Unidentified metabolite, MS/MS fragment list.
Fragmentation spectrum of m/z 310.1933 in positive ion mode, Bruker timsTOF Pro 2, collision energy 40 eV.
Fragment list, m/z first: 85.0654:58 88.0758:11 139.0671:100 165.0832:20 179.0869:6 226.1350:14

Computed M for [M+H]+: 310.1933 - 1.0073 = 309.1860
The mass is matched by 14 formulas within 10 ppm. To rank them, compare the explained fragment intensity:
C16H24FN3O2 +2.5 ppm, 100%
C17H28NO2P +0.8 ppm, 97%
C11H27N5O3S +8.3 ppm, 97%
Fragments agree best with C16H24FN3O2, which has 6 rings plus double bonds and a +2.5 ppm error.
Fragment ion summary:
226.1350 C11H17FN3O+, loss of C5H8O
165.0832 C9H10FN2+, loss of C7H15NO2
139.0671 C7H8FN2+, loss of C9H17NO2
88.0758 C4H10NO+, loss of C12H15FN2O
85.0654 C5H9O+, loss of C11H16FN3O
Each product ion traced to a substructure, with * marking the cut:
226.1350 *OCCN1CCN(c2ccc(F)cn2)CC1
165.0832 *CCN(CC*)c1ccc(F)cn1
85.0654 *C1CCCCO1
Formula C16H24FN3O2 - structure C1CCCC(OCCN2CCN(c3ccc(F)cn3)CC2)O1.
